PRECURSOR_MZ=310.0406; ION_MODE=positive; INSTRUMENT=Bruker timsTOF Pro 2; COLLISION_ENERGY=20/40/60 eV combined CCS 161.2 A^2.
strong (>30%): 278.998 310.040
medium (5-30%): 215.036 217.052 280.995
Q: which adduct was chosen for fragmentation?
[M+Na]+
What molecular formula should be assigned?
C9H13N5O2S2
Rings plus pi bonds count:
6
Any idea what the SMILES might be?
CNS(=O)(=O)NCc1csc(-c2ccn(C)n2)n1
